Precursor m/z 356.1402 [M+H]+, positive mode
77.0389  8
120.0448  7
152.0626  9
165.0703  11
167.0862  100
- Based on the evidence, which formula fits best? C22H17N3O2
- In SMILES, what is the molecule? O=C(Nc1nonc1-c1ccccc1)C(c1ccccc1)c1ccccc1
- Instrument: Bruker timsTOF Pro 2
- Collision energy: 40 eV
- Collision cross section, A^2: 180.2
